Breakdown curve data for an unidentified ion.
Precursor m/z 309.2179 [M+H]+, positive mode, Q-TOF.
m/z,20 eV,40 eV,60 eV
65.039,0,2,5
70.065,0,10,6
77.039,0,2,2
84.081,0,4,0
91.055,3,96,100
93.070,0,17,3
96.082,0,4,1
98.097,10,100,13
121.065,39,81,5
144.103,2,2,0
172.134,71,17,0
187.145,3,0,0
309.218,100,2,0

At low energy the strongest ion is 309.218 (C17H29N2O3+), but at high energy 91.055 (C7H7+) outgrows it.
Question: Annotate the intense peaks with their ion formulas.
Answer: 172.134 C9H18NO2+, 121.065 C8H9O+, 98.097 C6H12N+, 93.070 C7H9+, 91.055 C7H7+, 70.065 C4H8N+
Question: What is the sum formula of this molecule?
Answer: C17H28N2O3
Question: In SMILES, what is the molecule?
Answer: COCC(O)CN1CCC(NCc2ccccc2OC)CC1
